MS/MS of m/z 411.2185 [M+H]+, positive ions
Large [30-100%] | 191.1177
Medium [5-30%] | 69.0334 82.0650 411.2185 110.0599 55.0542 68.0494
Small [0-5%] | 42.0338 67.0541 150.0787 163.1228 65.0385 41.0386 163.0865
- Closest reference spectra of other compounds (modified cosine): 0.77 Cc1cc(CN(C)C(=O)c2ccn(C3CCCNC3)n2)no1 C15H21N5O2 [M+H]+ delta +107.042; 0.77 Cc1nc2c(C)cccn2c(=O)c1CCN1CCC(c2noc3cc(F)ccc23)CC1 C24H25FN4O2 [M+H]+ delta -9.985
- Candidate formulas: C23H27FN4O2 (-1.4 ppm), C10H26F4N10O3 (-3.2 ppm), C17H33Cl2FN6 (-3.8 ppm); 41 CHNOPSFCl formulas within 5 ppm
- MolecularFormula: C23H27FN4O2
- State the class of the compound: Organoheterocyclic compounds > Pyridopyrimidines
- Putative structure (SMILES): Cc1nc2n(c(=O)c1CCN1CCC(c3noc4cc(F)ccc34)CC1)CCCC2
- Give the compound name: risperidone
- Which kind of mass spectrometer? Orbitrap ID-X, MSn scans merged into one pseudo-MS2
- CE: stepped or merged NCE 20/40/45/60
